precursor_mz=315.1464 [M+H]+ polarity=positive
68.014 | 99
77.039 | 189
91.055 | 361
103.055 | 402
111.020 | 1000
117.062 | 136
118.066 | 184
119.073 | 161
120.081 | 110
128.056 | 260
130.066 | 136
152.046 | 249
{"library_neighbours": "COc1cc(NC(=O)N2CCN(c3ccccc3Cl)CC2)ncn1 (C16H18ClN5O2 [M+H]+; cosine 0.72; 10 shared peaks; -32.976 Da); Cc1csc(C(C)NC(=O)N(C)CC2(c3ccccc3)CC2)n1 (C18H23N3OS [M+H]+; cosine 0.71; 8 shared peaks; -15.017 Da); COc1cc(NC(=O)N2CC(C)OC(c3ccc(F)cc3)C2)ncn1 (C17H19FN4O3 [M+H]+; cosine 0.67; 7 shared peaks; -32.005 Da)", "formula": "C16H18N4O3", "fragments": "152.046 C6H6N3O2+; 103.055 C8H7+; 91.055 C7H7+", "diagnostic_ions": "91.055 = benzyl/tropylium; 77.039 = phenyl", "smiles": "COc1cc(NC(=O)N2CCOC(c3ccccc3)C2)ncn1", "instrument": "Bruker timsTOF Pro 2", "collision_energy": "60 eV"}
